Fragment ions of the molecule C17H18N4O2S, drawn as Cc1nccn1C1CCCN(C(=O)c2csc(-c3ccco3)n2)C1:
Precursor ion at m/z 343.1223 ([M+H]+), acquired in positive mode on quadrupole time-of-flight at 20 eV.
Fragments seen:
177.997 [12%]
207.024 [6%]
261.070 [100%]
263.067 [8%]
343.123 [62%]
Ion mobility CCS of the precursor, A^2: 179.5
